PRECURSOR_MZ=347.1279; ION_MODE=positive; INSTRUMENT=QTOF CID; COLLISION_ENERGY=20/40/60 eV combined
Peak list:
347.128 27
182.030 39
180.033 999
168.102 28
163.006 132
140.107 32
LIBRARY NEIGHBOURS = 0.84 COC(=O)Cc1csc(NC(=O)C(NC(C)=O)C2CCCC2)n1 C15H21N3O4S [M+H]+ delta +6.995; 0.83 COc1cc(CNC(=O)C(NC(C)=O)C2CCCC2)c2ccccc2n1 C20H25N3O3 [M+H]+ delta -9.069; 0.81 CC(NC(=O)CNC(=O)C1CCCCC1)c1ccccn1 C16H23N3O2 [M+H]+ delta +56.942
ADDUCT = [M+H]+
FORMULA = C17H19ClN4O2
FRAGMENTS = 180.033 C8H7ClN3+, 163.006 C8H4ClN2+, 140.107 C8H14NO+
SMILES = CC(NC(=O)C1CCCC1)C(=O)Nc1ccc2cc(Cl)cnc2n1
NAME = N-(6-chloro-1,8-naphthyridin-2-yl)-2-(cyclopentylformamido)propanamide
